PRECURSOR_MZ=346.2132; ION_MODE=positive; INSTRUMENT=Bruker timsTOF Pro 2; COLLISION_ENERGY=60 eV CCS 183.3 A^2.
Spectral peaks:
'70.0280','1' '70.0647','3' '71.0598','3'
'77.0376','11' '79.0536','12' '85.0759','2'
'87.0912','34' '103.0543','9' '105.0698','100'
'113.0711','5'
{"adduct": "[M+H]+", "formula": "C19H27N3O3", "smiles": "Cc1ccc(CC(=O)N2CCN(C(=O)NCC3CCCO3)CC2)cc1"}
